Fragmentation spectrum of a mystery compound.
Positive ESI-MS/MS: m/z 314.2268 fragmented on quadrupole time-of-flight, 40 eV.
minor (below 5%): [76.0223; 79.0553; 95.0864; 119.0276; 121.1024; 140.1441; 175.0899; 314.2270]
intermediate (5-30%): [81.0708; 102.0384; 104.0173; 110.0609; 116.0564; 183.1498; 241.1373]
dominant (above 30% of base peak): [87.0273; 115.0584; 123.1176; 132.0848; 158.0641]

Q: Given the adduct [M+H]+, what is the neutral mass? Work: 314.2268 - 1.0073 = 313.2195 Da.
Considering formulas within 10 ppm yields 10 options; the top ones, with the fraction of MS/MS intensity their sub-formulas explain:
C16H31N3OS +2.4 ppm, 98%
C9H28FN9S +7.3 ppm, 47%
C16H28FN3O2 +9.5 ppm, 31%
A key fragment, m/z 158.0641, matches C7H12NOS+ derived from C16H31N3OS and has no counterpart in C9H28FN9S.
With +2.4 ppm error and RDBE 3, C16H31N3OS fits the fragments better than the alternatives.
Identify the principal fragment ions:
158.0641 C7H12NOS+, loss of C9H20N2
132.0848 C6H14NS+, loss of C10H18N2O
123.1176 C9H15+, loss of C7H17N3OS
115.0584 C6H11S+, loss of C10H21N3O
110.0609 C6H8NO+, loss of C10H24N2S
87.0273 C4H7S+, loss of C12H25N3O
81.0708 C6H9+, loss of C10H23N3OS
Bond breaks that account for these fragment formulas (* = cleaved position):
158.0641 *C(=O)N1CCSC(C)C1C
132.0848 *N1CCSC(C)C1C
115.0584 *CCSC(C)C(*)C
Final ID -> CC1SCCN(C(=O)NC2CC(C)(C)NC(C)(C)C2)C1C | C16H31N3OS
